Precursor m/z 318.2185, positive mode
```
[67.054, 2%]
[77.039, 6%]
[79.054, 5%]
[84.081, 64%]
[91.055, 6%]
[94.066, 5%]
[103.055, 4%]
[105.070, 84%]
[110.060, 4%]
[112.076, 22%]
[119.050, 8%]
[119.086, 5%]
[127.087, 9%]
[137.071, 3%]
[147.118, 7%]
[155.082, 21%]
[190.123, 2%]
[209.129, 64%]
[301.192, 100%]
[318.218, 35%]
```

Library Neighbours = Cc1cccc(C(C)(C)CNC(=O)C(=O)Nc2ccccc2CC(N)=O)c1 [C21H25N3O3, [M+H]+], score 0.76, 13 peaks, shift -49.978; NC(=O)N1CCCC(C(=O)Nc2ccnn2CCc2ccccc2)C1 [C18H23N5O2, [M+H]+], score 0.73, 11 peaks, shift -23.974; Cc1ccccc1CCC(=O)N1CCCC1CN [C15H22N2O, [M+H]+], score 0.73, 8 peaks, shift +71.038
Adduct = [M+H]+
Neutral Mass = 317.2103
Candidate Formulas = C11H27N9S (+0.7 ppm), C15H28FN3O3 (-0.8 ppm), C18H27N3O2 (+2.8 ppm), C23H27N (-9.9 ppm); 13 CHNOPSFCl formulas within 10 ppm
Formula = C18H27N3O2
Groups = amide; urea; benzene ring; piperidine
Smiles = Cc1ccccc1C(C)(C)CNC(=O)C1CCCN(C(N)=O)C1
Instrument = Bruker timsTOF Pro 2
Collision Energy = stepped 20/40/60 eV
Ccs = 176.2
